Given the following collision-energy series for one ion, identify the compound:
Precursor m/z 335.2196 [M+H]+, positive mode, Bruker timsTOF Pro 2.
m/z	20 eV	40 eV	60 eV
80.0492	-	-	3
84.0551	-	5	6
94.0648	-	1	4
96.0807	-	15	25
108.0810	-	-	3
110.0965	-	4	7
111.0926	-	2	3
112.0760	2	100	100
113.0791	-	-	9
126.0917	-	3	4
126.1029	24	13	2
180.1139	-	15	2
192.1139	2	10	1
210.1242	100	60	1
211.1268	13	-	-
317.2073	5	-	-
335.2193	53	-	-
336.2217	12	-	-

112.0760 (C6H10NO+) becomes the base peak at high energy, while 210.1242 (C10H16N3O2+) holds that role at low energy.
Identify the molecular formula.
C16H26N6O2
Please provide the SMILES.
CCCn1c(C)nnc1CN1CCCC(O)(Cc2nc(C)no2)C1
